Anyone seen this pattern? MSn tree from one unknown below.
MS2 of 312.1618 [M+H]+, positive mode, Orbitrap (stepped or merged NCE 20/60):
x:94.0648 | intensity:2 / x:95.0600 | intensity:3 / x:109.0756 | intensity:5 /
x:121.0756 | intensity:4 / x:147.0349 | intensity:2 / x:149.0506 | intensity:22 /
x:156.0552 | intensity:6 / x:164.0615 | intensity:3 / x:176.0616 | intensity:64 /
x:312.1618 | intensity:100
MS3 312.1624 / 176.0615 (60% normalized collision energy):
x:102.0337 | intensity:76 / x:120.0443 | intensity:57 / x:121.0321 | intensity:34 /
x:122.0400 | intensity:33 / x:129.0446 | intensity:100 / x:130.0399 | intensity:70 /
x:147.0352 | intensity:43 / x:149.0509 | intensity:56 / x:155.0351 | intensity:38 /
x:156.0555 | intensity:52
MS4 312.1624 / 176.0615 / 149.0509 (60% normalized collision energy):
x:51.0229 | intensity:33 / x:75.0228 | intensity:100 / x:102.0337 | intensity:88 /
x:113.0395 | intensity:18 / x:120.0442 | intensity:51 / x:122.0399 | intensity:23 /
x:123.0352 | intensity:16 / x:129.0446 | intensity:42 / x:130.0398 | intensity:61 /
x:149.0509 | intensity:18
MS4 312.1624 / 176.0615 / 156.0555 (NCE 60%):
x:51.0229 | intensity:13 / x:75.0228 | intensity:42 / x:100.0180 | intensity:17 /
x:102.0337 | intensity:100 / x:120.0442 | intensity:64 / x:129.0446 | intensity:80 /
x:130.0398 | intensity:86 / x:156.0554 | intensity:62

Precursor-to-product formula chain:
C17H19FN5+, minus C8H12N2 gives C9H7FN3+, minus CHN gives C8H6FN2+
C17H19FN5+, minus C8H12N2 gives C9H7FN3+, minus FH gives C9H6N3+
{"formula": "C17H18FN5", "smiles": "C1CN(c2ncnc3c(F)cccc23)CCC1c1cn[nH]c1C"}
